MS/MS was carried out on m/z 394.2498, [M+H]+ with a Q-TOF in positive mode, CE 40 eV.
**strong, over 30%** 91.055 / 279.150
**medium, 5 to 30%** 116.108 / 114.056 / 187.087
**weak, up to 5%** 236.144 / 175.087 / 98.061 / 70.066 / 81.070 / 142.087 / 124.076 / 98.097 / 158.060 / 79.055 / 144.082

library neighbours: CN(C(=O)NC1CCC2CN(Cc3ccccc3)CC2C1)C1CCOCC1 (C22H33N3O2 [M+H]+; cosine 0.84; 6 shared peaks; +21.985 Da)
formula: C24H31N3O2
precursor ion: C24H32N3O2+
smiles: O=C(NC1CN(Cc2ccccc2)CC1c1ccccc1)N1CCCC1CCO
